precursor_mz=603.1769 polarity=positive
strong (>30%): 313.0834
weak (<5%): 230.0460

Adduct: [2M+Na]+
So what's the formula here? C11H18N2O5S
Output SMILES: C1CC(C(=O)NC2(C(=O)O)CC2)CN(S(C)(=O)=O)C1
Instrument: Bruker timsTOF Pro 2
CE: 40 eV
CCS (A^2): 220.0
